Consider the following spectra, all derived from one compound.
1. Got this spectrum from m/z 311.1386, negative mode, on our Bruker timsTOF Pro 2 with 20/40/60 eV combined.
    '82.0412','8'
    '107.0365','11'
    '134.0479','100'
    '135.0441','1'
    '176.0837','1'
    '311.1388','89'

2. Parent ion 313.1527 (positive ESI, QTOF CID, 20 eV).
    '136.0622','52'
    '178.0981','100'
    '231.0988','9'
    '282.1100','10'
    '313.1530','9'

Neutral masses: 312.1459 from 311.1386 as [M-H]-, 312.1454 from 313.1527 as [M+H]+.
- Which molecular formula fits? C14H16N8O
- Assign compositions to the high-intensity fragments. from the [M+H]+ precursor, 282.1100 C13H12N7O+, 231.0988 C10H11N6O+, 178.0981 C9H12N3O+, 136.0622 C5H6N5+
- Candidate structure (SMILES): CN1C(=O)CC(Nc2nccn3cnnc23)C1c1ccnn1C
